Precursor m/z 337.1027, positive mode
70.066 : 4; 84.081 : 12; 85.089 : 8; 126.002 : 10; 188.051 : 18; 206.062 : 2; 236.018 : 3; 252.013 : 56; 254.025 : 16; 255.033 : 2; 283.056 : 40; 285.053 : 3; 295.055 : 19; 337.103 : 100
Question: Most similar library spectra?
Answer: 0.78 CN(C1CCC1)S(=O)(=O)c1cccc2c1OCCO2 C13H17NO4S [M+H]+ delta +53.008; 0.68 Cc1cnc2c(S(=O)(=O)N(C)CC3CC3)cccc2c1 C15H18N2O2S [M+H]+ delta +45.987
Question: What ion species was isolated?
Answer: [M+H]+
Question: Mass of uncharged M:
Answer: 336.0944
Question: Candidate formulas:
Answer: C12H20ClF3O5 (+0.9 ppm), C16H17FN2O3S (+3.1 ppm), C10H19F3N2O5S (-3.7 ppm), C13H15F3N2O5 (+6.3 ppm), C17H18FO4P (+8.2 ppm); 94 CHNOPSFCl formulas within 10 ppm
Question: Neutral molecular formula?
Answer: C16H17FN2O3S
Question: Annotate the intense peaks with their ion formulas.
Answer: 295.055 C13H12FN2O3S+; 283.056 C12H12FN2O3S+; 252.013 C11H7FNO3S+; 188.051 C11H7FNO+; 84.081 C5H10N+
Question: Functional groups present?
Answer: sulfonamide, benzene ring, pyridine, aryl fluoride
Question: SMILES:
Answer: CN(CC1CC1)S(=O)(=O)c1cccnc1Oc1ccc(F)cc1
Question: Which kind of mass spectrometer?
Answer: Bruker timsTOF Pro 2
Question: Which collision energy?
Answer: 20 eV
Question: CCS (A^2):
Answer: 176.6
